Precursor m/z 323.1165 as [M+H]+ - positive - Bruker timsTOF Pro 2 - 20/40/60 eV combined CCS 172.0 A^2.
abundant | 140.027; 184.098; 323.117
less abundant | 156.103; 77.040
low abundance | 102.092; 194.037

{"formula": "C16H19ClN2O3", "smiles": "O=C(C1CC(=O)N(c2ccccc2Cl)C1)N1CCCOCC1"}
